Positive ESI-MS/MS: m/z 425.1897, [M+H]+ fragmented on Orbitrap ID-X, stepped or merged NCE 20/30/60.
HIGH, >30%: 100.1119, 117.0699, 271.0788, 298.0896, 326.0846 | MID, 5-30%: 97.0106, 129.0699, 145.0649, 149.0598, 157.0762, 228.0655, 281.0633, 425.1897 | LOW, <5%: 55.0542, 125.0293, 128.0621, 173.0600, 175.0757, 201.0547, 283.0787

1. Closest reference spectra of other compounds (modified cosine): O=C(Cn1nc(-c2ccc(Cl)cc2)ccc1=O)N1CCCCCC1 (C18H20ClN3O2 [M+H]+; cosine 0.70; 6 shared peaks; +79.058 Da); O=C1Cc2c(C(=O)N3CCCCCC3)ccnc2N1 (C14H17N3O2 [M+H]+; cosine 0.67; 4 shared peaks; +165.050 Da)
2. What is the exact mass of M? 424.1821
3. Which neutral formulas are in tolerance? C24H25F5O (-0.3 ppm), C24H28N2O3S (+0.8 ppm), C16H29F5N2O3S (+1.2 ppm), C13H28ClF3N6O4 (+2.7 ppm); 80 CHNOPSFCl formulas within 5 ppm
4. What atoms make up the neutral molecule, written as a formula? C24H28N2O3S
5. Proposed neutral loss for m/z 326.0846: C6H13N
6. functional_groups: amide, tertiary amine, benzene ring, thiophene
7. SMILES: Cc1cc(C)c2c(=O)cc(C(=O)NCC(c3cccs3)N3CCCCCC3)oc2c1
